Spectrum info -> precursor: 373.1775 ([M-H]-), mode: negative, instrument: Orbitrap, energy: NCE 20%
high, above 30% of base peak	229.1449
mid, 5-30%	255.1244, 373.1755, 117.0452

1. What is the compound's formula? C21H22N6O
2. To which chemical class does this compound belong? N-phenylureas
3. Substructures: tertiary amine, nitrile, urea, benzene ring, piperidine, imidazole
4. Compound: Glasdegib
5. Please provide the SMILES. CN1CCC(NC(=O)Nc2ccc(C#N)cc2)CC1c1nc2ccccc2[nH]1
